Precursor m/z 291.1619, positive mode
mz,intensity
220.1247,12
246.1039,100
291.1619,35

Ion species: [M+H]+
Composition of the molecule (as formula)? C15H19FN4O
2D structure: CCNC(=O)N1CCC(c2nc3c(F)cccc3[nH]2)CC1
Instrument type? Orbitrap ID-X
Collision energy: 20% (normalized)
